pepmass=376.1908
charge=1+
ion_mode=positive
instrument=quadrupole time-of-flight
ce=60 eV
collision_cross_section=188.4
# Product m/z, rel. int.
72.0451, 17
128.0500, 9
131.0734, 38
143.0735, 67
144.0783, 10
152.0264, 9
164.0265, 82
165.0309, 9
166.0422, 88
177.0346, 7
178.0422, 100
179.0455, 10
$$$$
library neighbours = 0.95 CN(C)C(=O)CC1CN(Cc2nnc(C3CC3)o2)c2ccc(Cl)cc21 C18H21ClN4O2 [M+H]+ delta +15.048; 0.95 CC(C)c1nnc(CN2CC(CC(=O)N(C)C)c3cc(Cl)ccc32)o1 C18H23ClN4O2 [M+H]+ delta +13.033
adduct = [M+H]+
formula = C19H26ClN5O
fragments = 178.0422 C10H9ClN+; 166.0422 C9H9ClN+; 164.0265 C9H7ClN+
smiles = CC(C)Cn1ncnc1CN1CC(CC(=O)N(C)C)c2cc(Cl)ccc21
